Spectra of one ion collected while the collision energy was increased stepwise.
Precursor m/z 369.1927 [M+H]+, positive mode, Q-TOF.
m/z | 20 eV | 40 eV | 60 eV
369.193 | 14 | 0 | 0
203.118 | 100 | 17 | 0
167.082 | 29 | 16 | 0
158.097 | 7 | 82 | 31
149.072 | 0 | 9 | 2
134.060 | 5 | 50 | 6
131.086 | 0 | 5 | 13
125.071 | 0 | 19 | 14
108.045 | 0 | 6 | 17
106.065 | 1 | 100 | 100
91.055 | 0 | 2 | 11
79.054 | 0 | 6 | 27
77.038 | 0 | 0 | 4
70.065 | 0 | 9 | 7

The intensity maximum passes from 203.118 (C12H15N2O+) at low energy to 106.065 (C7H8N+) at high energy.
Question: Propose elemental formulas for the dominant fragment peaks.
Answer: 203.118 C12H15N2O+, 167.082 C8H11N2O2+, 158.097 C11H12N+, 134.060 C8H8NO+, 131.086 C10H11+, 125.071 C6H9N2O+, 108.045 C6H6NO+, 106.065 C7H8N+
Question: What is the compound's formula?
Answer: C20H24N4O3
Question: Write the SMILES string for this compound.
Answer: CC(=O)NCc1cc(OC2CCN(C(C(N)=O)c3ccccc3)C2)ccn1
Question: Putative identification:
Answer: N-{[4-({1-[carbamoyl(phenyl)methyl]pyrrolidin-3-yl}oxy)pyridin-2-yl]methyl}acetamide
